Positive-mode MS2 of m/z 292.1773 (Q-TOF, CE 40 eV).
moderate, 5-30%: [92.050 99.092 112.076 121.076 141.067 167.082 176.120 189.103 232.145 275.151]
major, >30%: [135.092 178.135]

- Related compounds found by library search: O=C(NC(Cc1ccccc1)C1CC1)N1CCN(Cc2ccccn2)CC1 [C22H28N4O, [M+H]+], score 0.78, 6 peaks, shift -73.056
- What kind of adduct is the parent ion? [M+H]+
- Which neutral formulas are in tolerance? C14H21N5O2 (+1.7 ppm), C14H29NOS2 (+3.3 ppm), C13H26ClN3O2 (-4.6 ppm); 9 CHNOPSFCl formulas within 10 ppm
- Give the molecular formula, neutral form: C14H21N5O2
- Fragment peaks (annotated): 178.135 C10H16N3+, 135.092 C8H11N2+, 99.092 C5H11N2+
- Key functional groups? amide; tertiary amine; urea; pyridine; piperazine
- Which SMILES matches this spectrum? NC(=O)NCCC(=O)N1CCN(Cc2ccccn2)CC1
- What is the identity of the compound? (3-oxo-3-{4-[(pyridin-2-yl)methyl]piperazin-1-yl}propyl)urea
